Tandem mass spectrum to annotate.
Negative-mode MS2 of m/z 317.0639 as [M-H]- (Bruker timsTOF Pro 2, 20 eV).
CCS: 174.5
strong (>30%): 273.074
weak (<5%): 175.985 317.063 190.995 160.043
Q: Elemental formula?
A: C12H18N2O4S2
Q: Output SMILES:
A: CCC1C(C(=O)O)CCN1S(=O)(=O)c1sc(C)nc1C
